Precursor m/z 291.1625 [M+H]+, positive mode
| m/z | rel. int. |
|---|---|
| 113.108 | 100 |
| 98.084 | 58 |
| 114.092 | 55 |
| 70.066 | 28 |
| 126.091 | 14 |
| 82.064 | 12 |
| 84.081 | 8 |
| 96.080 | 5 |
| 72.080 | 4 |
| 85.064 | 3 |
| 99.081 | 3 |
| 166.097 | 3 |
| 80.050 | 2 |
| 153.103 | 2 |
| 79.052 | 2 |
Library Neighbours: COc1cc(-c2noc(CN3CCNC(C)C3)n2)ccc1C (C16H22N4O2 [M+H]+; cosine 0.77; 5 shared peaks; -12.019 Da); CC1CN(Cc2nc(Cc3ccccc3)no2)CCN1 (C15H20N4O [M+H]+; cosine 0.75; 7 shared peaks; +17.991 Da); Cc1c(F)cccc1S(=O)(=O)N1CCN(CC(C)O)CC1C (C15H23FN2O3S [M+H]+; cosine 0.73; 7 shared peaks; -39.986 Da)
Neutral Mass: 290.1543
Candidate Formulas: C7H21ClF2N8 (+2.2 ppm), C15H19FN4O (+3.2 ppm), C15H22N4S (-4.5 ppm), C18H18N4 (+7.2 ppm), C10H22N6O2S (+9.4 ppm); 17 CHNOPSFCl formulas within 10 ppm
Formula: C15H19FN4O
Groups: secondary amine; tertiary amine; benzene ring; piperazine; aryl fluoride
Smiles: Cc1cc(-c2noc(CN3CCNC(C)C3)n2)ccc1F
Instrument: Bruker timsTOF Pro 2
Collision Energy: 40 eV
Ccs: 170.8
